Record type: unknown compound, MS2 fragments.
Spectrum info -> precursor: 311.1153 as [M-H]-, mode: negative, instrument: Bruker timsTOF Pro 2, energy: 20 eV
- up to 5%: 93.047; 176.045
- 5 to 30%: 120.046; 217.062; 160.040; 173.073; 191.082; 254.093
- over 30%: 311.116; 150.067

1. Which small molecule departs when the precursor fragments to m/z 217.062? C5H6N2
2. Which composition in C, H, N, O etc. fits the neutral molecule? C16H16N4O3
3. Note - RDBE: 11
4. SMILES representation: O=C(CNC(=O)c1ccccc1)NCC(=O)Nc1cccnc1
